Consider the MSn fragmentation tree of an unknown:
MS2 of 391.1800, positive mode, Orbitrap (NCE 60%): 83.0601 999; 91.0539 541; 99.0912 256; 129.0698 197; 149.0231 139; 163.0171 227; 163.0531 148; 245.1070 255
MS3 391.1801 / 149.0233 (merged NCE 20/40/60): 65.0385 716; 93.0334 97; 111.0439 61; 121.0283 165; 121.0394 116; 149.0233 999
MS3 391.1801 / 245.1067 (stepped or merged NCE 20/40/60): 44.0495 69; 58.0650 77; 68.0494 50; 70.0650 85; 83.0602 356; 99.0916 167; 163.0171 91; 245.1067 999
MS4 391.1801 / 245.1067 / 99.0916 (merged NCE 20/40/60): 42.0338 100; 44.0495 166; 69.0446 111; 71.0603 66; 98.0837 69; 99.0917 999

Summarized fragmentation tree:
C19H27N4O3S+, minus C10H10O gives C9H17N4O2S+, minus C4H6N2O2S gives C5H11N2+
Which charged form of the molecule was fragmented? [M+H]+. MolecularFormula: C19H26N4O3S. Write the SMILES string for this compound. n1(C)cnc(S(=O)(=O)N2CCCN(C(=O)CCCc3ccccc3)CC2)c1.
